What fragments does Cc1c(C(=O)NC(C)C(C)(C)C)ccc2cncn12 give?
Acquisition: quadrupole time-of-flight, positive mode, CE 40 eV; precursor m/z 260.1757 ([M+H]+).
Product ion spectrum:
104.0500 214
106.0655 302
121.0765 127
131.0612 779 C8H7N2+
132.0450 71
132.0687 335 C8H8N2+
148.1002 195
149.0715 315
159.0558 999 C9H7N2O+
176.0828 315 C9H10N3O+
260.1773 197 C15H22N3O+
CCS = 170.2
